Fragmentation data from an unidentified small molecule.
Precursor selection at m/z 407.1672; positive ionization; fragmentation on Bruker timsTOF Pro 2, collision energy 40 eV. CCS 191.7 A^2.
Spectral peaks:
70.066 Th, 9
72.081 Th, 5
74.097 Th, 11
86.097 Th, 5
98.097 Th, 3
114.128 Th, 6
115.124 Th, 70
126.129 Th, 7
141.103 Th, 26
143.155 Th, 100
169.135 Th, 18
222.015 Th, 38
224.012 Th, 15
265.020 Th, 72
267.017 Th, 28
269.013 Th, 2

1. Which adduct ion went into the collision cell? [M+H]+
2. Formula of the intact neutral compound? C20H27ClN4OS
3. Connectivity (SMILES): CCN(CC)C1CCN(C(=O)NCCc2csc(-c3ccc(Cl)cc3)n2)C1
